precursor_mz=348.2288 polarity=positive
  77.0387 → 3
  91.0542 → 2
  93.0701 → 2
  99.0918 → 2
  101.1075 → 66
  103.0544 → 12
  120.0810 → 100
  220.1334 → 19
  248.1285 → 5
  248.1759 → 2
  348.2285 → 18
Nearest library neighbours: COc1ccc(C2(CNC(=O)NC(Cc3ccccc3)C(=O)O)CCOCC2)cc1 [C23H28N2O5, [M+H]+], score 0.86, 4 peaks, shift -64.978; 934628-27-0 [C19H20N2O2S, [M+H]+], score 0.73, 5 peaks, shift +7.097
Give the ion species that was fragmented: [M+H]+
Formula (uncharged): C19H29N3O3
Diagnostic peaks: 120.0810 = phenylalanine immonium, 77.0387 = phenyl
Inferred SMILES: CC(C)C(O)C(=O)NC(Cc1ccccc1)C(=O)N1CCN(C)CC1
Compound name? (2R)-2-hydroxy-3-methyl-N-[1-(4-methylpiperazin-1-yl)-1-oxo-3-phenylpropan-2-yl]butanamide
Instrument: Bruker timsTOF Pro 2
CE: stepped 20/40/60 eV
CCS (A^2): 185.1
